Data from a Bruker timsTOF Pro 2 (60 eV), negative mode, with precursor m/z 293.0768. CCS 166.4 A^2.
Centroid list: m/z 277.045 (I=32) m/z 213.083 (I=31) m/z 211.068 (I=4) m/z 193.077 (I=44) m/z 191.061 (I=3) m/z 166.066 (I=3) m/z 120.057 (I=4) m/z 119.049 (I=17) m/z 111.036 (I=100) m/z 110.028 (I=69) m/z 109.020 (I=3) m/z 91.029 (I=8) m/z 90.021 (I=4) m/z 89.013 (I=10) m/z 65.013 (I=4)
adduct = [M-H]-
candidate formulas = C6H17ClF2N6OS (-0.1 ppm), C14H15FN2O2S (+0.8 ppm), C15H19O2PS (-0.9 ppm), C16H19ClOS (-1.5 ppm); 49 CHNOPSFCl formulas within 10 ppm
formula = C14H15FN2O2S
groups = sulfonamide; benzene ring; pyridine; aryl fluoride
smiles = CC(C)c1cccc(S(=O)(=O)Nc2ccncc2F)c1
